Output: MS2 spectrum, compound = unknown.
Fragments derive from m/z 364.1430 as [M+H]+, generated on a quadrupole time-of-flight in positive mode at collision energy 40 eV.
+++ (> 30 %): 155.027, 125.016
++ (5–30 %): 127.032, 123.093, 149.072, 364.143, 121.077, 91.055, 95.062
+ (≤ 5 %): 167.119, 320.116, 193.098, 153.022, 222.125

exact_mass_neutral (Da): 363.1350
Formula, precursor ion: C18H23ClN3O3+
For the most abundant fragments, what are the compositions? 167.119 C9H15N2O+, 155.027 C8H8ClO+, 127.032 C7H8Cl+, 125.016 C7H6Cl+, 123.093 C7H11N2+, 95.062 C5H7N2+, 91.055 C7H7+
Ion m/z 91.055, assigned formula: C7H7+
Loss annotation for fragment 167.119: C9H8ClNO2
Substructure-indicative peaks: 125.016 = chlorobenzyl; 91.055 = benzyl/tropylium
Candidate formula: C18H22ClN3O3
Unsaturation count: 9
Present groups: amide; methoxy; benzene ring; pyrazole; aryl chloride
Which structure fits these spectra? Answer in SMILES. COc1cccc(Cl)c1CNC(=O)c1c2c(nn1C)C(C)OC(C)C2
